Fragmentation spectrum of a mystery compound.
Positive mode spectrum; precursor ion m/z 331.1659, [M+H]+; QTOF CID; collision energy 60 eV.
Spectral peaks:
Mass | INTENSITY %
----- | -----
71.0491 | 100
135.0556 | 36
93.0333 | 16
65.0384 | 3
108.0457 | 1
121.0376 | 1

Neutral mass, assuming [M+H]+: 331.1659 - 1.0073 = 330.1586 Da.
Of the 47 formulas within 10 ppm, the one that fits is C18H22N2O4 (+2.0 ppm, RDBE 9).
Candidate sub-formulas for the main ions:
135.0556 C7H7N2O+, loss of C11H16O3
93.0333 C6H5O+, loss of C12H18N2O3
71.0491 C4H7O+, loss of C14H16N2O3
Fragment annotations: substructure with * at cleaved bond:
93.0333 *Oc1ccc(*)cc1
71.0491 *C1CCCO1
Identity: 4-[5-(oxolan-2-yl)-1,2,4-oxadiazol-3-yl]phenyl 3,3-dimethylbutanoate, C18H22N2O4, structure CC(C)(C)CC(=O)Oc1ccc(-c2noc(C3CCCO3)n2)cc1.
